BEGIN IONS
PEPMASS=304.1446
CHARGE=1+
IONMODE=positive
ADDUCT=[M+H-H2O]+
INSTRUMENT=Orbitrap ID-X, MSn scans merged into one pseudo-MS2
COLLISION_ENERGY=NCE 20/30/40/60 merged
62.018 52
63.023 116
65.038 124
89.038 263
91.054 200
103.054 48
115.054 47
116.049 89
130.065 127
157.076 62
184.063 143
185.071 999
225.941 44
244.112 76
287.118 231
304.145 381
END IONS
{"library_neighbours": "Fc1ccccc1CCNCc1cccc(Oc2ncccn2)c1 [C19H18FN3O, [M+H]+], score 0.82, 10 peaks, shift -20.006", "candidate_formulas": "C19H19N3O2 (+0.5 ppm), C14H22F3N3S (-2.4 ppm), C11H23N5O4S (+2.5 ppm); 17 CHNOPSFCl formulas within 5 ppm", "formula": "C19H19N3O2", "fragments": "287.118 C19H15N2O+, 185.071 C11H9N2O+, 184.063 C11H8N2O+, 130.065 C9H8N+, 91.054 C7H7+, 89.038 C7H5+, 65.038 C5H5+, 63.023 C5H3+", "diagnostic_ions": "91.054 = benzyl/tropylium", "smiles": "OC(CNCc1cccc(Oc2ncccn2)c1)c1ccccc1"}
